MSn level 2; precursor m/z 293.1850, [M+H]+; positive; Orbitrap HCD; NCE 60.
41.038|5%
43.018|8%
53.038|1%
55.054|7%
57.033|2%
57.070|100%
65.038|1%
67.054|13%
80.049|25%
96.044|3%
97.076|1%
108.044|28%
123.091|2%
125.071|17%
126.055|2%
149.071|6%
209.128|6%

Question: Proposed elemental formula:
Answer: C16H24N2O3
Question: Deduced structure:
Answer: CC(C)(C)C(=O)NCc1ccnc(OC2CCOCC2)c1
